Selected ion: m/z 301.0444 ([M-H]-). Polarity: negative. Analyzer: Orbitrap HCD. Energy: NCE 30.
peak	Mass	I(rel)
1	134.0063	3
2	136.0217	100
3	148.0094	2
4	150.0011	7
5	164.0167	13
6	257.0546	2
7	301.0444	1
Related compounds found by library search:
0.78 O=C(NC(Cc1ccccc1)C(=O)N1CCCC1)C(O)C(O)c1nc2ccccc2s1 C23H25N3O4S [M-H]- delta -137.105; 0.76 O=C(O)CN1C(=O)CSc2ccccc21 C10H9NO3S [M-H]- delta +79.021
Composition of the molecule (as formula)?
C15H11FN2O2S
Structural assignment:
c1(=O)sc2ccccc2n1CC(=O)Nc1cccc(F)c1
Which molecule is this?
N-(3-fluorophenyl)-2-(2-oxo-1,3-benzothiazol-3(2H)-yl)acetamide
